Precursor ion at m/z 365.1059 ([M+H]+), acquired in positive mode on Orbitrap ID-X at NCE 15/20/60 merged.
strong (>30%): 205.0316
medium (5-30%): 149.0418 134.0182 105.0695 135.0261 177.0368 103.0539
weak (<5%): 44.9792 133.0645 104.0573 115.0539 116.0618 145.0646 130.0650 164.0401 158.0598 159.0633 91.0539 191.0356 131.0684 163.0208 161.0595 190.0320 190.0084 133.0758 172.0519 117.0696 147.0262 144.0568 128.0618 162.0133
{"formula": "C19H16N4O2S", "smiles": "Cc1ccc(-n2nnnc2SCc2cc(=O)oc3cc(C)ccc23)cc1"}
